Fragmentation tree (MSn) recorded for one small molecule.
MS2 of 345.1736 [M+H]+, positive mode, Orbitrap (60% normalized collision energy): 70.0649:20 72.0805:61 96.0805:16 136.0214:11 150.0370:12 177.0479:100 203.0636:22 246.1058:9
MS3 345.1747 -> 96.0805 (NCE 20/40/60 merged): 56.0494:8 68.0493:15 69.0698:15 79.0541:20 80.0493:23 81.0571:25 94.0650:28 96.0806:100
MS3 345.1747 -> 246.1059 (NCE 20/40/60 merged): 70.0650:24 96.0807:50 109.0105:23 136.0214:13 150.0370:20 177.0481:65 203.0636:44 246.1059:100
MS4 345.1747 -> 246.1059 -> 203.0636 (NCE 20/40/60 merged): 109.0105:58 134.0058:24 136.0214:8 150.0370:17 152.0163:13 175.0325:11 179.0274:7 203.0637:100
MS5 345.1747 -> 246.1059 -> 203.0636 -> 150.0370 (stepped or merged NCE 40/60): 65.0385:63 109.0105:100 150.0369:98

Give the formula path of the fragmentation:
C18H25N4OS+ -(C12H15N3OS)-> C6H10N+
C18H25N4OS+ -(C5H9NO)-> C13H16N3S+ -(C2H5N)-> C11H11N2S+ -(C3H3N)-> C8H8NS+
formula	C18H24N4OS
smiles	C1CN(c2nc3ccccc3s2)CCN1C1CCN(C(C)C)C1=O
